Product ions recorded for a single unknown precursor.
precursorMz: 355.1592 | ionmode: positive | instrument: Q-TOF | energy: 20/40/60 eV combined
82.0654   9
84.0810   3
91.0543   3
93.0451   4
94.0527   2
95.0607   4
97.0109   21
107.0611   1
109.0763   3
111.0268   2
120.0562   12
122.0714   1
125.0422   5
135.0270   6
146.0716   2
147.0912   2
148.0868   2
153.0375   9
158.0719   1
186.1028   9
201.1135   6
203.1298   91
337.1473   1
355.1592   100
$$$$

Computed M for [M+H]+: 355.1592 - 1.0073 = 354.1519
Of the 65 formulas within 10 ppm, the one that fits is C19H22N4OS (+1.4 ppm, RDBE 11).
Sub-formulas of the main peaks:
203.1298 C11H15N4+, loss of C8H8OS
186.1028 C11H12N3+, loss of C8H11NOS
153.0375 C8H9OS+, loss of C11H14N4
135.0270 C8H7S+, loss of C11H16N4O
120.0562 C6H6N3+, loss of C13H17NOS
97.0109 C5H5S+, loss of C14H18N4O
82.0654 C5H8N+, loss of C14H15N3OS
Compound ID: 4-(thiophen-2-yl)-1-(4-{[1,2,4]triazolo[4,3-a]pyridin-3-yl}piperidin-1-yl)butan-1-one; molecular formula C19H22N4OS; SMILES O=C(CCCc1cccs1)N1CCC(c2nnc3ccccn23)CC1
